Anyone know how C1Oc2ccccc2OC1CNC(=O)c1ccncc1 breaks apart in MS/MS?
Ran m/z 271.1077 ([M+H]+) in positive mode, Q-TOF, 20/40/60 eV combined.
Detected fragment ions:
strong (>30%): 163.087 [C9H11N2O+] 271.108 [C15H15N2O3+]
medium (5-30%): 79.042 [C5H5N+] 80.050 [C5H6N+] 93.058 106.029 [C6H4NO+] 108.081 [C7H10N+] 135.092 [C8H11N2+]
weak (<5%): 78.034 [C5H4N+] 96.045 123.055 [C6H7N2O+] 145.076 [C9H9N2+] 161.071 [C9H9N2O+]
